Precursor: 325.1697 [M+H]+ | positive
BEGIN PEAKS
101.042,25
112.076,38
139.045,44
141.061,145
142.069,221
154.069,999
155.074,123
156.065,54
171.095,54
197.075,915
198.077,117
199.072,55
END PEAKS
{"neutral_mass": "324.1620", "candidate_formulas": "C15H24N4O2S (+1.3 ppm), C12H22F6N2O (-3.7 ppm), C14H28O6S (+5.4 ppm), C17H22F2N2O2 (-7.7 ppm); 33 CHNOPSFCl formulas within 10 ppm", "formula": "C15H24N4O2S", "precursor_ion": "C15H25N4O2S+", "rdbe": "6", "smiles": "CCc1nc(CCNC(=O)NC2CCC(=O)N(C)C2)sc1C", "instrument": "Bruker timsTOF Pro 2", "collision_energy": "40 eV", "ccs": "173.6"}
